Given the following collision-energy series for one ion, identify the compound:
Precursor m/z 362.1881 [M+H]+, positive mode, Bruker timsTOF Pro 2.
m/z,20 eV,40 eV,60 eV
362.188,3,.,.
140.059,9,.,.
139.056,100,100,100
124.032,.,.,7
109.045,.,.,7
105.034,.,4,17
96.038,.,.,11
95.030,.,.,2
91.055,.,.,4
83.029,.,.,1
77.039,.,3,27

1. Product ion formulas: 139.056 C8H8FO+; 105.034 C7H5O+; 96.038 C6H5F+; 77.039 C6H5+
2. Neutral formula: C19H24FN3O3
3. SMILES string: c1(CC)noc(C)c1C(=O)N1CCN(Cc2ccc(OC)c(F)c2)CC1
